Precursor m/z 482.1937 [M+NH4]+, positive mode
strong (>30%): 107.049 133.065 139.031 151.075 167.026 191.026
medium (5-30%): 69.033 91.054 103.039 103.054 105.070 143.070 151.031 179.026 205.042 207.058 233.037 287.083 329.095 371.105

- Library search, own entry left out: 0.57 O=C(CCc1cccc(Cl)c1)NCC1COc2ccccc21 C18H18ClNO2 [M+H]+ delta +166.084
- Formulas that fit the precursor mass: C24H29ClO7 (-0.7 ppm), C24H30FO4PS (+2.6 ppm), C21H28F4N2OS2 (+4.2 ppm), C22H28ClF3O5 (+4.6 ppm); 144 CHNOPSFCl formulas within 5 ppm
- Candidate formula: C24H29ClO7
- Assigned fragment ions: 167.026 C9H8ClO+; 151.075 C9H11O2+; 139.031 C8H8Cl+
- Substructures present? alcohol, benzene ring, aryl chloride
- So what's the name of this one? Bexagliflozin
- Elucidated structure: OCC1OC(c2ccc(Cl)c(Cc3ccc(OCCOC4CC4)cc3)c2)C(O)C(O)C1O
- Which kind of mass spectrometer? Orbitrap ID-X
- CE: stepped or merged NCE 15/20/60
